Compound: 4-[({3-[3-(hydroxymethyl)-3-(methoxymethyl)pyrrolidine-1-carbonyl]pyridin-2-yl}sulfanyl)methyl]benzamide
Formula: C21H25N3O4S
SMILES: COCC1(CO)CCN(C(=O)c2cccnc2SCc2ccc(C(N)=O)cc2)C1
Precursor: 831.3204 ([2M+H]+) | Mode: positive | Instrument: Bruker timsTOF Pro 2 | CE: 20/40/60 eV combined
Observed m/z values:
big peaks [30-100%]: 272.0382, 416.1639 [C21H26N3O4S+] | mid-size peaks [5-30%]: 271.0536 [C14H11N2O2S+], 281.0937 | small peaks [0-5%]: 134.0605 [C8H8NO+], 135.0432 [C8H7O2+], 254.0243
CCS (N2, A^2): 285.3
